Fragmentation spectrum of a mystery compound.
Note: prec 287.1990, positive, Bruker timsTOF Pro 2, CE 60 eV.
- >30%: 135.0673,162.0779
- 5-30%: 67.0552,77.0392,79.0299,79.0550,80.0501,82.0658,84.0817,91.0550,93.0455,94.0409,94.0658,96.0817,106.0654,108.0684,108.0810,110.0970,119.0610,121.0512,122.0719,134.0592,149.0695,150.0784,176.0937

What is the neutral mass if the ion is [M+H]+? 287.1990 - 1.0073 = 286.1917 Da.
A 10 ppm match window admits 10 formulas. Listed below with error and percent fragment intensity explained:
C12H23FN6O 0.0 ppm, 41%
C14H27ClN4 -2.4 ppm, 27%
C15H22N6 +3.9 ppm, 100%
C12H26N6S -7.8 ppm, 41%
C14H26N2O4 +8.6 ppm, 81%
Fragment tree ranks C15H22N6 first (+3.9 ppm, RDBE 8).
Observed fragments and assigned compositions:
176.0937 C8H10N5+, loss of C7H13N
162.0779 C7H8N5+, loss of C8H15N
150.0784 C6H8N5+, loss of C9H15N
135.0673 C6H7N4+, loss of C9H16N2
134.0592 C6H6N4+, loss of C9H17N2
80.0501 C5H6N+, loss of C10H17N5
79.0550 C6H7+, loss of C9H16N6
Substructure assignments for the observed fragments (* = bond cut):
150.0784 *N(*)c1ccc2nc(C)nn2n1
135.0673 *c1ccc2nc(C)nn2n1
134.0592 *c1ccc2nc(C)nn2n1
The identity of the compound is C1(C2CCCN(c3ccc4nc(C)nn4n3)C2)CCNC1, formula C15H22N6.
